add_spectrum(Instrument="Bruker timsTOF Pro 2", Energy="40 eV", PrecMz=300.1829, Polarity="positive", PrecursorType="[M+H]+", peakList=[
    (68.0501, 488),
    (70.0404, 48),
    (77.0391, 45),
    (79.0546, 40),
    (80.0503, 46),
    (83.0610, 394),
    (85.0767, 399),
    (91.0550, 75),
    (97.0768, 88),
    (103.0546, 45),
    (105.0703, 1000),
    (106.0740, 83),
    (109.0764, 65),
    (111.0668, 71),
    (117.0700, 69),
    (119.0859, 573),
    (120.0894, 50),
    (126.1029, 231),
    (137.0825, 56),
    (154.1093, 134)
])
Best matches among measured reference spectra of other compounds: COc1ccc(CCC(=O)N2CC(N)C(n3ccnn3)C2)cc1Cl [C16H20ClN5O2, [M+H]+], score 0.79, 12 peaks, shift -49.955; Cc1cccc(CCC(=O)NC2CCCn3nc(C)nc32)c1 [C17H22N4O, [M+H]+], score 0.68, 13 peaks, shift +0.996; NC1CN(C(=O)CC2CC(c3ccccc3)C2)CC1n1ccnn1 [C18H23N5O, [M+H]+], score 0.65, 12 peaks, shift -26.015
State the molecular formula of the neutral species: C16H21N5O
What's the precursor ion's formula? C16H22N5O+
Formula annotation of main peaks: 119.0859 C9H11+, 105.0703 C8H9+, 85.0767 C4H9N2+, 83.0610 C4H7N2+, 68.0501 C4H6N+
Proposed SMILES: Cc1ccccc1CCC(=O)NC1CNCC1n1ccnn1
